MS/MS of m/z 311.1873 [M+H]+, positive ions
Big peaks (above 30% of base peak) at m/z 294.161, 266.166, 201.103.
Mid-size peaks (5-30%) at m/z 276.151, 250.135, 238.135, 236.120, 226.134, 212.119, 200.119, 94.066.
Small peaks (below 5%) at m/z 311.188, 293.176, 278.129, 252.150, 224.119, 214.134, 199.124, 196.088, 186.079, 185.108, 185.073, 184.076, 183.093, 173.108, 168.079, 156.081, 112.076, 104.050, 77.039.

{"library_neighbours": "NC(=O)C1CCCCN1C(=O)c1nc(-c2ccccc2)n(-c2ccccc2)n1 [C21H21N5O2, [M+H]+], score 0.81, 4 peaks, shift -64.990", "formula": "C18H22N4O", "precursor_ion": "C18H23N4O+", "rdbe": "10", "smiles": "CCc1cc(N2CCCC(C(N)=O)C2)nnc1-c1ccccc1", "instrument": "Bruker timsTOF Pro 2", "collision_energy": "40 eV", "ccs": "176.3"}
